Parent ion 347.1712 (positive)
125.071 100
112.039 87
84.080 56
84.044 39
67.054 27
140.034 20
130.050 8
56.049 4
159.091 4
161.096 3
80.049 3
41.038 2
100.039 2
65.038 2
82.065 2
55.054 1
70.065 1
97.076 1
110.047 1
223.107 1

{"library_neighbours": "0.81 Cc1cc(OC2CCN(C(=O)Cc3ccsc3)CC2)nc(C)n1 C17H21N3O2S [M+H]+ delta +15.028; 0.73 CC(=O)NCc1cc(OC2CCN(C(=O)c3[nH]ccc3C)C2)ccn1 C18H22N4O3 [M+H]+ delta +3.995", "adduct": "[M+H]+", "candidate_formulas": "C17H22N4O4 (-0.5 ppm), C17H30O3S2 (+0.8 ppm), C17H28ClFN2S (-1.9 ppm), C10H28ClN6O3P (-2.8 ppm); 28 CHNOPSFCl formulas within 5 ppm", "formula": "C17H22N4O4", "precursor_ion": "C17H23N4O4+", "diagnostic_ions": "84.080 = tetrahydropyridinium (piperidine type)", "rdbe": "9", "smiles": "CCc1cnc(OC2CCN(C(=O)CN3C(=O)CCC3=O)CC2)nc1", "instrument": "Orbitrap ID-X", "collision_energy": "NCE 60%"}
